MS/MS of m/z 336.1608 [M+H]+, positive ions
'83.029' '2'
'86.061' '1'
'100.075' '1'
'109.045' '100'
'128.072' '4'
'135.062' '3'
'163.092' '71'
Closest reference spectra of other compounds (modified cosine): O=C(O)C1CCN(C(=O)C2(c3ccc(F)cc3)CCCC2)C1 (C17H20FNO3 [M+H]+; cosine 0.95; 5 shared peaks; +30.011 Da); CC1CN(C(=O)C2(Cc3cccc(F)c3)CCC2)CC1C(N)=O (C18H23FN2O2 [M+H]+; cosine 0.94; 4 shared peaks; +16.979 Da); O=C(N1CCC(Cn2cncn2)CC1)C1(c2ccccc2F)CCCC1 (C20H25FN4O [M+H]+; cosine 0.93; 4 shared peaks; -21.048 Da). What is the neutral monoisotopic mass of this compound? 335.1533. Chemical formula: C18H22FNO4. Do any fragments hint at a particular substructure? 109.045 = fluorobenzyl. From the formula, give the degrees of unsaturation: 8. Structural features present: carboxylic acid, amide, benzene ring, morpholine, aryl fluoride. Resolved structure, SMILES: O=C(O)CC1CN(C(=O)C2(c3cccc(F)c3)CCCC2)CCO1. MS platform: Bruker timsTOF Pro 2. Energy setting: 40 eV. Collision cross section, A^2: 170.4.
